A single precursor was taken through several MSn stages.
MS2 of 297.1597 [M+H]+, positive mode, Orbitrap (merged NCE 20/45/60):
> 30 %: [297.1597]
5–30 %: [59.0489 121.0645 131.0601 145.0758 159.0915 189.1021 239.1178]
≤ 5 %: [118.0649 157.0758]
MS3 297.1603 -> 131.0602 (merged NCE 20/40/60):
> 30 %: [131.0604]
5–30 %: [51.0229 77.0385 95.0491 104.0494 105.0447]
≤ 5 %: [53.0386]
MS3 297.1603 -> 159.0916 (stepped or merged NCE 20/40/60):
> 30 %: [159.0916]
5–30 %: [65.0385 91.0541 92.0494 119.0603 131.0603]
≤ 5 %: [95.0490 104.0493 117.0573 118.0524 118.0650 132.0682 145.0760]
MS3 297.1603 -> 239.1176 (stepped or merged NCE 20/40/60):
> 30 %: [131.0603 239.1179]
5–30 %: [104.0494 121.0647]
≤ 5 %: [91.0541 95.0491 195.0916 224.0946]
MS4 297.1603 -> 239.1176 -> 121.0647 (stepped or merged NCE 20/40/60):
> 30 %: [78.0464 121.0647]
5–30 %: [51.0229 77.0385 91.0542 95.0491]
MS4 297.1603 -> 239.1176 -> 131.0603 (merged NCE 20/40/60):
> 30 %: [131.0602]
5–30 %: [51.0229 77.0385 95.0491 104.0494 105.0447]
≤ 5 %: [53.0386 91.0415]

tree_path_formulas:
C18H21N2O2+ -(C10H14O2)-> C8H7N2+
C18H21N2O2+ -(C8H10O2)-> C10H11N2+
C18H21N2O2+ -(C3H6O)-> C15H15N2O+ -(C7H6N2)-> C8H9O+
C18H21N2O2+ -(C3H6O)-> C15H15N2O+ -(C7H8O)-> C8H7N2+
1. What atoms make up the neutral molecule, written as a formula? C18H20N2O2
2. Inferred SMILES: COCCn1c(Cc2ccc(OC)cc2)nc2ccccc21
